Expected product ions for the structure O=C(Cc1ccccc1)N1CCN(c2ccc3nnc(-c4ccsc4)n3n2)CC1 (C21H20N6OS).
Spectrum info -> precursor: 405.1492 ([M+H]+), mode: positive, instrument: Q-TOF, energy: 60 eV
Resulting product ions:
# +++ [>30%]
91.0545 [C7H7+]
# ++ [5-30%]
80.0497 [C5H6N+], 85.0760 [C4H9N2+], 107.0607 [C6H7N2+], 110.0066, 125.0172, 188.1076 [C12H14NO+], 203.0392 [C9H7N4S+], 230.0502 [C10H8N5S+], 244.0656 [C11H10N5S+], 287.1084 [C13H15N6S+]
# + [<5%]
108.0681 [C6H8N2+], 109.0761 [C6H9N2+], 117.0707, 218.0501 [C9H8N5S+], 258.0818 [C12H12N5S+]
CCS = 187.9
